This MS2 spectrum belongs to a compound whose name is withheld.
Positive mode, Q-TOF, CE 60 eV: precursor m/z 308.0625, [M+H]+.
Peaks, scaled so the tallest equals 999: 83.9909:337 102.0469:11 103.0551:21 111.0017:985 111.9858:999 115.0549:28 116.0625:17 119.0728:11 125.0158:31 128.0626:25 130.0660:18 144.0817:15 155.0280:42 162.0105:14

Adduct [M+H]+ -> M = 308.0625 - 1.0073 = 307.0552 Da
Mass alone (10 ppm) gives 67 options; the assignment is C14H14ClN3OS, error +2.0 ppm, RDBE 9.
Working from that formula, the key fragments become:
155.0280 C6H7N2OS+, loss of C8H8ClN
125.0158 C7H6Cl+, loss of C7H9N3OS; chlorobenzyl
111.9858 C4H2NOS+, loss of C10H13ClN2
111.0017 C4H3N2S+, loss of C10H12ClNO
83.9909 C3H2NS+, loss of C11H13ClN2O
Pieces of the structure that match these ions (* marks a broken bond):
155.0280 *CCN(*)C(=O)c1cscn1
125.0158 *C(*)c1cccc(Cl)c1
111.9858 *C(=O)c1cscn1
83.9909 *c1cscn1
Pretty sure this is O=C(c1cscn1)N1CCNCC1c1cccc(Cl)c1 - formula checks out as C14H14ClN3OS.
